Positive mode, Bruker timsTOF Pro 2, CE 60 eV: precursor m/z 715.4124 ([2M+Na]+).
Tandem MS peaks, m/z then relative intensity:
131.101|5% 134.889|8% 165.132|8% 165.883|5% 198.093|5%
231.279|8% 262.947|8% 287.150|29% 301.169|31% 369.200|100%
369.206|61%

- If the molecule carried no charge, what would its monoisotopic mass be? 346.2117
- Proposed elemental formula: C17H26N6O2
- Elucidated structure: CCN1CCOC(CNC(=O)CCn2cccn2)C1c1nccn1C
